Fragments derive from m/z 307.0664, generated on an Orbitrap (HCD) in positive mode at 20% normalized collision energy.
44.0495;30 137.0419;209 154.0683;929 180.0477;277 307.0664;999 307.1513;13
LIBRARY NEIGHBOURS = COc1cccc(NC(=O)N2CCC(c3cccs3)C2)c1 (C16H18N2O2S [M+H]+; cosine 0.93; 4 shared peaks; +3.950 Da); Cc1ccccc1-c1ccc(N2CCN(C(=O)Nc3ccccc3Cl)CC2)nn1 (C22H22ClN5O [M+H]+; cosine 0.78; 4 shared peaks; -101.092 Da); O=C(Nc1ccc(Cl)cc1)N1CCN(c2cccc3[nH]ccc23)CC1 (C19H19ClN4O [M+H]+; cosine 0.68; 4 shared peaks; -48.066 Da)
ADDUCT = [M+H]+
CANDIDATE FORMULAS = C13H8F6N2 (-0.1 ppm), C15H15ClN2OS (-0.8 ppm), C9H16F2O7S (+2.1 ppm), C8H12ClFN8S (+4.3 ppm); 32 CHNOPSFCl formulas within 5 ppm
FORMULA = C15H15ClN2OS
SMILES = O=C(Nc1cccc(Cl)c1)N1CCC(c2ccsc2)C1
